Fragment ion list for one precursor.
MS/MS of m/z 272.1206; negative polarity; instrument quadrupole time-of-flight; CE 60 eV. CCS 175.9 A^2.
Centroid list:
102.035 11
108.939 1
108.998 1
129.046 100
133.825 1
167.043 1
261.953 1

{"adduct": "[M-H]-", "formula": "C15H16FN3O", "smiles": "O=C(NCCC1(F)CCC1)c1ccnc2ccncc12"}
